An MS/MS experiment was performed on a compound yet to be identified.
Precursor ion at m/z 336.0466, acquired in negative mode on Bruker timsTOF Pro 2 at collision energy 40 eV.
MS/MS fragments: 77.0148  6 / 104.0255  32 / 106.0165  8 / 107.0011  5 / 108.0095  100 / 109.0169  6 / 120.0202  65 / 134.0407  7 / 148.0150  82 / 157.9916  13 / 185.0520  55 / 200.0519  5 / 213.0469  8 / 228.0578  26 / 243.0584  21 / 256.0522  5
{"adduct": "[M-H]-", "formula": "C14H12FN3O4S", "smiles": "CNS(=O)(=O)c1cc(-c2nc(Cc3ccc(F)cc3)no2)co1"}
